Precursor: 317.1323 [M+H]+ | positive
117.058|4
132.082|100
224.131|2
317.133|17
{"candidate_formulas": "C17H20N2O2S (+1.5 ppm), C15H22FO4P (+3.3 ppm), C22H17FO (-4.2 ppm), C11H23Cl2FN4O (+5.5 ppm), C19H18F2O2 (-7.8 ppm); 52 CHNOPSFCl formulas within 10 ppm", "formula": "C17H20N2O2S", "fragments": "132.082 C9H10N+; 117.058 C8H7N+", "smiles": "CCS(=O)(=O)c1ccccc1NCc1ccc2c(c1)CNC2", "instrument": "Bruker timsTOF Pro 2", "collision_energy": "20 eV", "ccs": "165.7"}
